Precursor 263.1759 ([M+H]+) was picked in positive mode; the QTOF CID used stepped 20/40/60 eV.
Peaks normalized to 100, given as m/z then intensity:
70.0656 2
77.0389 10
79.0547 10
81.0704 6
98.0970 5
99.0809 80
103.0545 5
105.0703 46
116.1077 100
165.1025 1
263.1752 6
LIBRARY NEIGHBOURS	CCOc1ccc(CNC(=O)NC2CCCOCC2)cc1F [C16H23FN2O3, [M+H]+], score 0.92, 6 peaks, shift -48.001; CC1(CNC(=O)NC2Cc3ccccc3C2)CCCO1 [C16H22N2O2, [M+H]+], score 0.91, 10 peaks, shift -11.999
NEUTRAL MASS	262.1681
CANDIDATE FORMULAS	C15H22N2O2 (+1.9 ppm), C14H27ClO2 (-5.1 ppm), C8H19FN8O (+7.8 ppm); 7 CHNOPSFCl formulas within 10 ppm
FORMULA	C15H22N2O2
FRAGMENTS	116.1077 C6H14NO+, 105.0703 C8H9+, 103.0545 C8H7+, 99.0809 C6H11O+, 98.0970 C6H12N+, 81.0704 C6H9+, 79.0547 C6H7+, 77.0389 C6H5+
SMILES	c1cc(C)ccc1CNC(=O)NC(C)C1CCCO1
